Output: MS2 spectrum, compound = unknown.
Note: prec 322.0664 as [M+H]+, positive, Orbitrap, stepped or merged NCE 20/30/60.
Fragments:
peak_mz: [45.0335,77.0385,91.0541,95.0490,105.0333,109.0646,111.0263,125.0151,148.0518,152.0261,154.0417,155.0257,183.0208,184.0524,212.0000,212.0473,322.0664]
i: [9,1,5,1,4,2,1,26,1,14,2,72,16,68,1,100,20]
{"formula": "C16H16ClNO2S", "groups": "ester, methoxy, tertiary amine, benzene ring, thiophene, aryl chloride", "smiles": "COC(=O)C(c1ccccc1Cl)N1CCc2sccc2C1", "name": "clopidogrel"}
